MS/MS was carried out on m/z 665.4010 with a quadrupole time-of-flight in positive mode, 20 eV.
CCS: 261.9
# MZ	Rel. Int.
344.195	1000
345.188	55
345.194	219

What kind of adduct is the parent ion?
[2M+Na]+
Enter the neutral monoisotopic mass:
321.2052
Elemental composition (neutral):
C17H27N3O3
